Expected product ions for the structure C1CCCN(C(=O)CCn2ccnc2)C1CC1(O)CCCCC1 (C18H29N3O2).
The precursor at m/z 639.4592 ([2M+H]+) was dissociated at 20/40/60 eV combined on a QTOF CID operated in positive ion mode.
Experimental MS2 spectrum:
84.081 ... 0.02 C5H10N+; 138.092 ... 0.06 C8H12NO+; 202.134 ... 0.03 C12H16N3+; 206.129 ... 0.24 C11H16N3O+; 234.185 ... 0.08 C15H24NO+; 252.196 ... 0.10 C15H26NO2+; 302.223 ... 0.27 C18H28N3O+; 320.234 ... 1.00 C18H30N3O2+
CCS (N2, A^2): 245.8
